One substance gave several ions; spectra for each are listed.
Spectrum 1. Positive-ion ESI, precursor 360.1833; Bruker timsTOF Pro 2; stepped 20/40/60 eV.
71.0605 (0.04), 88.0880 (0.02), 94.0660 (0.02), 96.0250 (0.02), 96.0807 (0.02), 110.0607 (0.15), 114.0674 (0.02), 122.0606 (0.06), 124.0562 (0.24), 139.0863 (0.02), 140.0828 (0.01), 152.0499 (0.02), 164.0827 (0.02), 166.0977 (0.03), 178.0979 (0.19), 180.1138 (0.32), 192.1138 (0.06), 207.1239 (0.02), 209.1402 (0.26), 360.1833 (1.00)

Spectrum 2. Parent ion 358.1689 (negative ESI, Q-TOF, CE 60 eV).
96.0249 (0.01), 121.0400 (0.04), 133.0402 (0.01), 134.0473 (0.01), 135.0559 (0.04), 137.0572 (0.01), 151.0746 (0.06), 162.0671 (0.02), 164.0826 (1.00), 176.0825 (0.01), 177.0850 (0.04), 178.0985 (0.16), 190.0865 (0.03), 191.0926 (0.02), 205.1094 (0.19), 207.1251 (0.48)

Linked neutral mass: 359.1760 from 360.1833 as [M+H]+, 359.1762 from 358.1689 as [M-H]-
1. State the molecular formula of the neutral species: C18H22FN5O2
2. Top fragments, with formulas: from the [M+H]+ precursor, 209.1402 C10H17N4O+, 178.0979 C9H12N3O+, 124.0562 C7H7FN+
3. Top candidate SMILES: CN(C)c1nc(O)cc(C2CCN(C(=O)CCc3cncc(F)c3)C2)n1
4. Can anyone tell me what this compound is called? 1-{3-[2-(dimethylamino)-6-hydroxypyrimidin-4-yl]pyrrolidin-1-yl}-3-(5-fluoropyridin-3-yl)propan-1-one
